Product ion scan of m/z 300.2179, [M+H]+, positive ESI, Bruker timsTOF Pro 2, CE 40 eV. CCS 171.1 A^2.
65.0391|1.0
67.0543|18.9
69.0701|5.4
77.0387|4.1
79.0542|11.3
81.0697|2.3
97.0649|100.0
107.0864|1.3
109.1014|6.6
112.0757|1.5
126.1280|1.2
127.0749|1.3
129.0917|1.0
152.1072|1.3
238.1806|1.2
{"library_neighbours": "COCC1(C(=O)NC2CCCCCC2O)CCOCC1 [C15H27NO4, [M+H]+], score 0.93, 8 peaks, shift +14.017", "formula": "C16H29NO4", "fragments": "109.1014 C8H13+, 97.0649 C6H9O+, 79.0542 C6H7+, 69.0701 C5H9+, 67.0543 C5H7+", "rdbe": "3", "groups": "amide; alcohol; methoxy", "name": "N-{[(1S,3R)-3-(hydroxymethyl)cyclohexyl]methyl}-4-(methoxymethyl)oxane-4-carboxamide", "smiles": "COCC1(C(=O)NCC2CCCC(CO)C2)CCOCC1"}
